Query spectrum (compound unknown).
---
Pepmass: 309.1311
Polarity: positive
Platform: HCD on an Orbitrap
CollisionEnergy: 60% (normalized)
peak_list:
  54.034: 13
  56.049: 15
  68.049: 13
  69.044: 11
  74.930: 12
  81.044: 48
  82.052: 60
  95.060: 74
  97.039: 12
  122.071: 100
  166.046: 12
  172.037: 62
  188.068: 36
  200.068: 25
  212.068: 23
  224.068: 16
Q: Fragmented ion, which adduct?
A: [M+H]+
Q: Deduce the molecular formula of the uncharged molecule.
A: C15H15F3N4
Q: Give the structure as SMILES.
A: FC(F)(F)c1cccc(N2CCN(c3cnccn3)CC2)c1
